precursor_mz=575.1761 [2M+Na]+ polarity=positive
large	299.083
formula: C14H16N2O2S
instrument: Bruker timsTOF Pro 2
collision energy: 20 eV
ccs: 232.4
